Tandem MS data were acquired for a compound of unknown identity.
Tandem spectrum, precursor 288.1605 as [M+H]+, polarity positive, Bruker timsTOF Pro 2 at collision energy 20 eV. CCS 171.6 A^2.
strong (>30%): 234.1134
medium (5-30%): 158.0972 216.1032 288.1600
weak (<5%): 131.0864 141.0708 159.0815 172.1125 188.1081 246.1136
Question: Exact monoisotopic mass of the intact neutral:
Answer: 287.1521
Question: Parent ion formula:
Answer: C17H22NO3+
Question: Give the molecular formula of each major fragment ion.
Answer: 234.1134 C13H16NO3+; 216.1032 C13H14NO2+; 158.0972 C11H12N+
Question: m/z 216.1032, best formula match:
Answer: C13H14NO2+
Question: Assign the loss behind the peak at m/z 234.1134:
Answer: C4H6
Question: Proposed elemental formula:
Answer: C17H21NO3
Question: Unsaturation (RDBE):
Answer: 8
Question: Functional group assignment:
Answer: amide, benzene ring, pyrrolidine
Question: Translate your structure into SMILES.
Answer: O=C(COCC1CC1)N1CCC2(C1)OCc1ccccc12
Question: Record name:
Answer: 2-(cyclopropylmethoxy)-1-{3H-spiro[2-benzofuran-1,3'-pyrrolidin]-1'-yl}ethan-1-one
